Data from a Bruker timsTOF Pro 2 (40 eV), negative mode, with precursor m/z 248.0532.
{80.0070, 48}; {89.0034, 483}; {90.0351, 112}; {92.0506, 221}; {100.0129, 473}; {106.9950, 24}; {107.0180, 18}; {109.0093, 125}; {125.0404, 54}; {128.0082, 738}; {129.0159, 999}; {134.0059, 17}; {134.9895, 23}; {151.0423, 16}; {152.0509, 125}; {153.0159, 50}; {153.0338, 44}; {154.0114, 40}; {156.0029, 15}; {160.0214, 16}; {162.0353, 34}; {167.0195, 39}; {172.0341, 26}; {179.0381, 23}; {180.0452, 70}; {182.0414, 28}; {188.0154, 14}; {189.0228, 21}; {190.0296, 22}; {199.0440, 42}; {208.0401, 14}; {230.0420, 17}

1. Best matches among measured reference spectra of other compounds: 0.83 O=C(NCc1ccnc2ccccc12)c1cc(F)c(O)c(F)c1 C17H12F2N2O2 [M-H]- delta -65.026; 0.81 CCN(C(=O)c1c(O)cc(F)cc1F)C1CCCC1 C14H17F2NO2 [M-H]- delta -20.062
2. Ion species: [M-H]-
3. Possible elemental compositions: C13H9F2NO2 (+1.4 ppm), C7H11N3O7 (+3.1 ppm), C13H12FNOS (-7.6 ppm), C7H11F4NO4 (-7.8 ppm), C8H12FN3O3S (+8.6 ppm); 22 CHNOPSFCl formulas within 10 ppm
4. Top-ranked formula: C13H9F2NO2
5. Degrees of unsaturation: 9
6. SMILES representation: C#CCN(CC#C)C(=O)c1c(O)cc(F)cc1F
